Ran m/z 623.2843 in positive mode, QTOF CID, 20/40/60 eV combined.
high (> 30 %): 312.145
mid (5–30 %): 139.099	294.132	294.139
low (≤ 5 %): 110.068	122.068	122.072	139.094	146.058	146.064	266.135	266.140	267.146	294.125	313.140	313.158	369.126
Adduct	[2M+H]+
Formula	C16H17N5O2
Fragments	312.145 C16H18N5O2+; 139.099 C6H11N4+
Groups	amide, lactam, benzene ring
Smiles	O=C1CC(C(=O)NCc2nnc3n2CCC3)c2ccccc2N1
